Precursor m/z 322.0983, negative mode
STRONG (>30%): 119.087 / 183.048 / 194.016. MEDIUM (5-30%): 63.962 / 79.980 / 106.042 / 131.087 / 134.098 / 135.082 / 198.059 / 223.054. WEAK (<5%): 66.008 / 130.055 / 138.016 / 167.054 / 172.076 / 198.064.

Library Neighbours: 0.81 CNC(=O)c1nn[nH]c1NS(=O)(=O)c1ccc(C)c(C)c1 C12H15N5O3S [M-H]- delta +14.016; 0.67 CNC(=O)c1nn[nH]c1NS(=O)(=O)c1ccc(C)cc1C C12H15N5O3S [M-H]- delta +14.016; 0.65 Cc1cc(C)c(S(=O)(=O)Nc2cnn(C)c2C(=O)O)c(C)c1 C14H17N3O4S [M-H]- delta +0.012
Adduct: [M-H]-
Candidate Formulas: C13H17N5O3S (+1.1 ppm), C8H17F4N5O2S (+5.2 ppm), C9H19F2NO9 (+8.6 ppm), C11H16F3N5OS (+8.7 ppm), C10H18ClF4N3O2 (+9.9 ppm); 54 CHNOPSFCl formulas within 10 ppm
Formula: C13H17N5O3S
Smiles: CCCc1ccc(S(=O)(=O)Nc2[nH]nnc2C(=O)NC)cc1
Instrument: Bruker timsTOF Pro 2
Collision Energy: 60 eV
Ccs: 176.9
